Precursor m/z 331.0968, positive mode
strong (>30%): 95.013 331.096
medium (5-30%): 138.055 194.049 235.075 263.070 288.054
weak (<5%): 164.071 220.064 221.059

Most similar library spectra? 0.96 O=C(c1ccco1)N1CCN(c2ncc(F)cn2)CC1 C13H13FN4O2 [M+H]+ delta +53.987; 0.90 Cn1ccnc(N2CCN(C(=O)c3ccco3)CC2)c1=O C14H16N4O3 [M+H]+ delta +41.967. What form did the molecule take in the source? [M+H]+. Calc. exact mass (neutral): 330.0884. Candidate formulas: C16H15ClN4O2 (+3.5 ppm), C9H17F3N6S2 (-3.9 ppm), C15H15N4O3P (+4.1 ppm), C9H12ClFN10O (+8.2 ppm), C18H18O4S (-9.3 ppm); 82 CHNOPSFCl formulas within 10 ppm. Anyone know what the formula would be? C16H15ClN4O2. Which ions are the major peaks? 288.054 C14H11ClN3O2+; 263.070 C12H12ClN4O+; 194.049 C9H9ClN3+; 138.055 C7H8NO2+; 95.013 C5H3O2+. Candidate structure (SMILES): c1(C#N)c(N2CCN(C(=O)c3ccco3)CC2)ncc(Cl)c1C. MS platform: Bruker timsTOF Pro 2. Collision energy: 20 eV. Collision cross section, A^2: 175.8.
